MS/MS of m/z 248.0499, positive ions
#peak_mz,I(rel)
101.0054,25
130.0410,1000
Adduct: [M+H]+
Candidate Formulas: C8H10FN3O3S (-0.3 ppm), C6H12F2NO5P (+2.1 ppm), C16H6FNO (-2.9 ppm), C11H9N3O2S (+4.4 ppm); 15 CHNOPSFCl formulas within 5 ppm
Formula: C8H10FN3O3S
Fragments: 130.0410 C4H5FN3O+
Smiles: Nc1nc(=O)n(C2CSC(CO)O2)cc1F
Name: Emtricitabine
Instrument: Orbitrap ID-X
Collision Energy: NCE 20%
